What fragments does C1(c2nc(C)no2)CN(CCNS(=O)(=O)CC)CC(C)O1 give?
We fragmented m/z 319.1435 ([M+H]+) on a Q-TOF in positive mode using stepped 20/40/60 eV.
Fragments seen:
Weak (≤ 5 %): 98.097 [C6H12N+]; 126.092 [C7H12NO+]
Medium (5–30 %): 112.076 [C6H10NO+]; 136.043 [C4H10NO2S+]; 205.101 [C8H17N2O2S+]; 210.124 [C10H16N3O2+]; 235.112 [C9H19N2O3S+]
Strong (> 30 %): 319.145 [C12H23N4O4S+]
